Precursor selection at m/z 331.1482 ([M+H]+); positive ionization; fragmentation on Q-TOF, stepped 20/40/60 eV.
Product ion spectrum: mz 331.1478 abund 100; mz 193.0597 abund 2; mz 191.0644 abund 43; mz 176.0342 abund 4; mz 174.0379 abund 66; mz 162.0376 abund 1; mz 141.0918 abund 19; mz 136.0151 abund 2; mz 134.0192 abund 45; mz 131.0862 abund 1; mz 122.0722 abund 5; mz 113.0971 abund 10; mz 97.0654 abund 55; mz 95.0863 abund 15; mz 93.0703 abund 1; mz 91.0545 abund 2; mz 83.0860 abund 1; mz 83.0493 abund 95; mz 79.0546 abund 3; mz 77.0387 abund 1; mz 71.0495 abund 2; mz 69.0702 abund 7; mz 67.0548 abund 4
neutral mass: 330.1402
precursor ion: C18H23N2O2S+
fragments: 191.0644 C10H11N2S+; 174.0379 C10H8NS+; 141.0918 C8H13O2+; 113.0971 C7H13O+; 97.0654 C6H9O+; 95.0863 C7H11+; 83.0493 C5H7O+; 69.0702 C5H9+
formula: C18H22N2O2S
rdbe: 9
groups: amide; benzene ring; thiazole
name: 2-(oxan-4-yl)-N-[(4-phenyl-1,3-thiazol-2-yl)methyl]propanamide
smiles: CC(C(=O)NCc1nc(-c2ccccc2)cs1)C1CCOCC1
